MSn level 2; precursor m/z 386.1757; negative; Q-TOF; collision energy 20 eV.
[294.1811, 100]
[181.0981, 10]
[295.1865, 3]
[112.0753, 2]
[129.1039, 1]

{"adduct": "[M+HCOO]-", "formula": "C16H27N3O3S", "rdbe": "5", "smiles": "CCNC(=O)CN(CC)C(=O)C1CSCN1C(=O)C1CCCC1", "name": "2-[1-(3-cyclopentanecarbonyl-1,3-thiazolidin-4-yl)-N-ethylformamido]-N-ethylacetamide"}
